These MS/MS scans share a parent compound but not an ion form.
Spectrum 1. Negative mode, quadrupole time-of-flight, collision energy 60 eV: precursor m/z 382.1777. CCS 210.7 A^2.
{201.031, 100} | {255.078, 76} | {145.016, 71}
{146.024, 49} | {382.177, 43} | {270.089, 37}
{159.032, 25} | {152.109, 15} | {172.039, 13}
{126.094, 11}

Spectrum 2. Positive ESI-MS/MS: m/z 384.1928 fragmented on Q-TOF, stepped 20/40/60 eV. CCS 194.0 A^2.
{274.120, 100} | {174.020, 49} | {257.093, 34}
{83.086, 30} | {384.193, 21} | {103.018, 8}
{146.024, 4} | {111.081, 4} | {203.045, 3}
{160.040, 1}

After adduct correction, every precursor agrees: 383.1850 from 382.1777 as [M-H]-; 383.1855 from 384.1928 as [M+H]+.
Formula: C21H25N3O4
Fragments: from the [M-H]- precursor, 270.089 C14H12N3O3-; 255.078 C14H11N2O3-; 201.031 C10H5N2O3-; 146.024 C8H4NO2-; 145.016 C8H3NO2-
Smiles: O=C1NC(=O)c2cc(C(=O)N3CCC(NC(=O)C4CCCCC4)CC3)ccc21
